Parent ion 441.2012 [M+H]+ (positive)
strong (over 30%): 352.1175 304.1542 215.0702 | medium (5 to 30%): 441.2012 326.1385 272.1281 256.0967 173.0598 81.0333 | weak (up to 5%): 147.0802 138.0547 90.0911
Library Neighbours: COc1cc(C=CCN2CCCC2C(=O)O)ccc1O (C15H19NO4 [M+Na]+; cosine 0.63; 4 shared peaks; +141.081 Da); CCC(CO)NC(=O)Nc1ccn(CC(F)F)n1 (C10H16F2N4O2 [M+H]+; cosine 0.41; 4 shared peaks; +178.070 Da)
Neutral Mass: 440.1947
Formula: C24H28N2O6
Instrument: Orbitrap ID-X
Collision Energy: 20% (normalized)
